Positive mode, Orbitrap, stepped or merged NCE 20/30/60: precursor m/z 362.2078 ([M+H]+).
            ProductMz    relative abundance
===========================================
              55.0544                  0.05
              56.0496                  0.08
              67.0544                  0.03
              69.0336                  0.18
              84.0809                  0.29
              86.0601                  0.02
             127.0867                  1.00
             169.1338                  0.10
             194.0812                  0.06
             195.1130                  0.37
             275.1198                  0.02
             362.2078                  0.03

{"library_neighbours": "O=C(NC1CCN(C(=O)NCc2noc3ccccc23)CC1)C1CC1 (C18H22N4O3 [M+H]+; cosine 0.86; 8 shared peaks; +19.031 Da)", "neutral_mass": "361.2002", "candidate_formulas": "C19H27N3O4 (+1.0 ppm), C16H28FN3O5 (-2.1 ppm), C20H28FN3S (+4.8 ppm); 20 CHNOPSFCl formulas within 5 ppm", "formula": "C19H27N3O4", "smiles": "CCOc1cc(NC(=O)N2CCC(NC(=O)C3CC3)CC2)ccc1OC"}
